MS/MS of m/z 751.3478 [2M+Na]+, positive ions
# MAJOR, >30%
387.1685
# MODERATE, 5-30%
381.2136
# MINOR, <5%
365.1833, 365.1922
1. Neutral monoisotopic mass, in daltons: 364.1787
2. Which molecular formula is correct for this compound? C22H24N2O3
3. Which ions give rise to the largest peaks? 387.1685 C22H24N2NaO3+
4. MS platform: Bruker timsTOF Pro 2
5. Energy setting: 40 eV
6. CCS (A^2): 264.9
